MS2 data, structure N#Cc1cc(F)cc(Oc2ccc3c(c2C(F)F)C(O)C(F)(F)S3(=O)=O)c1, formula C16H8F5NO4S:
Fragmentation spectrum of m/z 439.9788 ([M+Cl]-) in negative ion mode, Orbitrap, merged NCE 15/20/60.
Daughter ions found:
136.0199 100 C7H3FNO-
180.0250 2 C12H3FN-
208.0194 4
224.0311 2 C14H4F2N-
228.0254 2
280.0200 3
290.0425 2 C15H7F3NO2-
300.0264 2 C16H5F3NO2-
315.9865 2
354.0035 72
383.9942 64 C16H6F4NO4S-
404.0005 32 C16H7F5NO4S-
439.9773 9
